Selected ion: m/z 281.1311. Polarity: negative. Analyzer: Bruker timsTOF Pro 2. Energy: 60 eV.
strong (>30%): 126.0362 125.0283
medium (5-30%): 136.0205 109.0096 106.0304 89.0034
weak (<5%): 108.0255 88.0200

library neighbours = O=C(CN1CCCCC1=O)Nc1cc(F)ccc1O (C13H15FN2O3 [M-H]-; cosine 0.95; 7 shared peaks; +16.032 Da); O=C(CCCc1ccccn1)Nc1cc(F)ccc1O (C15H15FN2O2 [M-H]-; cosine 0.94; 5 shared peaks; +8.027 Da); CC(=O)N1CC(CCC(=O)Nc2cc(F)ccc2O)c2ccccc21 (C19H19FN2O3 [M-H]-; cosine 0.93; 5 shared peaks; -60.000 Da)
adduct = [M-H]-
formula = C14H19FN2O3
groups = amide; phenol; benzene ring; aryl fluoride
smiles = CC(C)CCC(=O)NCC(=O)Nc1cc(F)ccc1O
name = N-{[(5-fluoro-2-hydroxyphenyl)carbamoyl]methyl}-4-methylpentanamide
